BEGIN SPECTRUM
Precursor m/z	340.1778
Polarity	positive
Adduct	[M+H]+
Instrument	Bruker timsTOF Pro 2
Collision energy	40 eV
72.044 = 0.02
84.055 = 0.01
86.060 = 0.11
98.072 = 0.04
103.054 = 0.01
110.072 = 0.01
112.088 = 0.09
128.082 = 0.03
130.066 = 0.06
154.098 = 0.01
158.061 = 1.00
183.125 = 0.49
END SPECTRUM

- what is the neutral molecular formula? C18H21N5O2
- What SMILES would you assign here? CCn1cnnc1C1CN(C(=O)c2c(C)[nH]c3ccccc23)CCO1
- Annotated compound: 3-[2-(4-ethyl-4H-1,2,4-triazol-3-yl)morpholine-4-carbonyl]-2-methyl-1H-indole
